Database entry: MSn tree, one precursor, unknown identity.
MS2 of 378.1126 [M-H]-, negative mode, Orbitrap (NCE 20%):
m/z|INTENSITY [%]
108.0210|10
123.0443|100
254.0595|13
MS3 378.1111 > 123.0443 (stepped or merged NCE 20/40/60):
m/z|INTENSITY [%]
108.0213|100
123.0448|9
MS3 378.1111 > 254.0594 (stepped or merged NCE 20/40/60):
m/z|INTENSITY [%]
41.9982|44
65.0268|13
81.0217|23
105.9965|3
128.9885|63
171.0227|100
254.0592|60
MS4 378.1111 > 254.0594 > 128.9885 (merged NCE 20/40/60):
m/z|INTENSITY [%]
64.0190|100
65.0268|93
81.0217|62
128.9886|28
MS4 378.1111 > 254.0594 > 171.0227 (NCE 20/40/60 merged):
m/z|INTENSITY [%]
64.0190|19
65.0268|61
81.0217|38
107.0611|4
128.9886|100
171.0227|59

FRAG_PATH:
C17H20N3O5S- -(C10H13N3O3S)-> C7H7O2-
C17H20N3O5S- -(C7H8O2)-> C10H12N3O3S- -(C6H9N2O)-> C4H3NO2S-
C17H20N3O5S- -(C7H8O2)-> C10H12N3O3S- -(C4H5NO)-> C6H7N2O2S-
1. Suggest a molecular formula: C17H21N3O5S
2. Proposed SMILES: COc1ccccc1OCCNS(=O)(=O)c1cc2n(c1)CCCNC2=O
